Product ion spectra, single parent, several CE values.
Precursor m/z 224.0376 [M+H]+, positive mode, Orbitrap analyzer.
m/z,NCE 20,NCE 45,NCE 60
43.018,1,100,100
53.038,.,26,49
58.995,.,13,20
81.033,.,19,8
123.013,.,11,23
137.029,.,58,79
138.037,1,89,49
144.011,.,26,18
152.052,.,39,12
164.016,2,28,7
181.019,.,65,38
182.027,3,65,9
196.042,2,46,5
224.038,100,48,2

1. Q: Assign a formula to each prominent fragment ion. 196.042 C9H10NO2S+, 182.027 C8H8NO2S+, 181.019 C8H7NO2S+, 164.016 C8H6NOS+, 152.052 C8H10NS+, 144.011 C5H6NO2S+, 138.037 C7H8NS+, 137.029 C7H7NS+
2. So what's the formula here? C10H9NO3S
3. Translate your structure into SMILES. Cc1ccc(-c2nc(C)c(C(=O)O)s2)o1
4. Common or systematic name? 4-methyl-2-(5-methylfuran-2-yl)-1,3-thiazole-5-carboxylic acid
